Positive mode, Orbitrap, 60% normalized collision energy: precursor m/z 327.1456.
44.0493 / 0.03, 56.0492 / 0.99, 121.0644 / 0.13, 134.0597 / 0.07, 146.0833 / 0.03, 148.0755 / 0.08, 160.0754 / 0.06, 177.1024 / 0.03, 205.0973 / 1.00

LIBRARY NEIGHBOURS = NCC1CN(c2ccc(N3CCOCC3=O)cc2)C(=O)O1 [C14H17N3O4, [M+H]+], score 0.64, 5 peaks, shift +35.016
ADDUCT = [M+H]+
CANDIDATE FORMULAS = C17H18N4O3 (+1.3 ppm), C13H23FO8 (+1.9 ppm), C13H22F3N2O2P (+3.8 ppm), C16H23ClN2O3 (-4.3 ppm); 22 CHNOPSFCl formulas within 5 ppm
FORMULA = C17H18N4O3
PRECURSOR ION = C17H19N4O3+
FRAGMENTS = 205.0973 C11H13N2O2+, 177.1024 C10H13N2O+, 160.0754 C10H10NO+, 148.0755 C9H10NO+, 134.0597 C8H8NO+, 121.0644 C8H9O+, 56.0492 C3H6N+
SMILES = COc1ccccc1N1CCN(CC(=O)Nc2cccnc2)C1=O
